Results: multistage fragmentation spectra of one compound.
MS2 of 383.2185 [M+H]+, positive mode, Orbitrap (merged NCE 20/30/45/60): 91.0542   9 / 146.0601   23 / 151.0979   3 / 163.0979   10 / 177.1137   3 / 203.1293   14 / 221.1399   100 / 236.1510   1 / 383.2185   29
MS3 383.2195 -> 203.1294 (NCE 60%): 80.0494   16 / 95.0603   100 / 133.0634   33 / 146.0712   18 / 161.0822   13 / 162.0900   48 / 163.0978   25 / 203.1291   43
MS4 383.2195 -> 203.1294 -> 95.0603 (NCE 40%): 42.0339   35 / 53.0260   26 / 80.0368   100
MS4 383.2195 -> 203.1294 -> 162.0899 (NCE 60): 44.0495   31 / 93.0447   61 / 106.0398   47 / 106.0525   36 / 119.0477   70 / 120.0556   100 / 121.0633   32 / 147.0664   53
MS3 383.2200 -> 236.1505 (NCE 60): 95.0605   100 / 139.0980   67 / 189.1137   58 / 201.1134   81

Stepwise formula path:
C20H27N6O2+ -(C9H12N2O2)-> C11H15N4+ -(C6H8N2)-> C5H7N2+
C20H27N6O2+ -(C9H12N2O2)-> C11H15N4+ -(C3H5)-> C8H10N4+
C20H27N6O2+ -(C9H9NO)-> C11H18N5O+
- Which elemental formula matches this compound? C20H26N6O2
- What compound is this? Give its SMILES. COc1ccc(CNCC2CC(O)CN2c2cc(N(C)C)ncn2)cc1C#N
